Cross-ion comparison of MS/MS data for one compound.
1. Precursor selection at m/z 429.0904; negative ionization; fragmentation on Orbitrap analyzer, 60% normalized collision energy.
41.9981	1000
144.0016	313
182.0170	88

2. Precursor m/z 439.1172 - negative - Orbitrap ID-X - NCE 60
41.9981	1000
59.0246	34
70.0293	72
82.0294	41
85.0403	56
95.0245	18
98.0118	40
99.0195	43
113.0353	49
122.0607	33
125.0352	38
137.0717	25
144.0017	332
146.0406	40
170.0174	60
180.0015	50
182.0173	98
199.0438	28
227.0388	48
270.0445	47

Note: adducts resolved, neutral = 394.1210 from 429.0904 as [M+Cl]-; 394.1190 from 439.1172 as [M+HCOO]-.
Give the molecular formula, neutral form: C18H20ClFN4O3
Key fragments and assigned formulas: from the [M+Cl]- precursor, 182.0170 C9H6ClFN-; 144.0016 C6H4ClFN-; 41.9981 CNO-
Putative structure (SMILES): O=C(NC1CC(=O)N(C2CC2)C1)NC1CCN(c2ccc(F)c(Cl)c2)C1=O
